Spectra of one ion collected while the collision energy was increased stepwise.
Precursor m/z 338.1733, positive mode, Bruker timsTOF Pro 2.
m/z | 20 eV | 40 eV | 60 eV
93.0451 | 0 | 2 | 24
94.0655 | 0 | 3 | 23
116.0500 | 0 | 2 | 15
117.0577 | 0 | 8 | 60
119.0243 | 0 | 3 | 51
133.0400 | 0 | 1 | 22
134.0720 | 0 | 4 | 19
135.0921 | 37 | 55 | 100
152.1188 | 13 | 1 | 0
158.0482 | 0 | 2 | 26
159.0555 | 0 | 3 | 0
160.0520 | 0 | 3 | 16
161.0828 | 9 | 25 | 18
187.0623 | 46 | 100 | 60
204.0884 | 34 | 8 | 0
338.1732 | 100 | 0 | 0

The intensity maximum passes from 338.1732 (C17H20N7O+) at low energy to 135.0921 (C8H11N2+) at high energy.
How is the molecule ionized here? [M+H]+
For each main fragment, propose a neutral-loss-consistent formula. 204.0884 C9H10N5O+, 187.0623 C9H7N4O+, 161.0828 C8H9N4+, 160.0520 C8H6N3O+, 152.1188 C8H14N3+, 135.0921 C8H11N2+, 134.0720 C7H8N3+, 133.0400 C7H5N2O+
Molecular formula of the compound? C17H19N7O
What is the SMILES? Cn1ncc2c1CCCC2NC(=O)Nc1ccc(-n2cccn2)nc1
Compound: 3-(1-methyl-4,5,6,7-tetrahydro-1H-indazol-4-yl)-1-[6-(1H-pyrazol-1-yl)pyridin-3-yl]urea
